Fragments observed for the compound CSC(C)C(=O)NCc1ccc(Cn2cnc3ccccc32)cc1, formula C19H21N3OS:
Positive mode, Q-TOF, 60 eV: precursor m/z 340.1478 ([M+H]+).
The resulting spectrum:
{"mz_array": [75.0267, 77.0389, 91.0546, 93.0702, 118.0655, 119.0731, 120.0806, 128.0623, 129.0698, 131.0776, 146.0969, 174.0911],
 "intensity_array": [9, 5, 100, 10, 22, 14, 9, 7, 10, 12, 6, 5],
 "ann": ["C3H7S+", "C6H5+", "C7H7+", "C7H9+", "C8H8N+", "C8H9N+", "C8H10N+", "", "", "", "C10H12N+", "C11H12NO+"]}
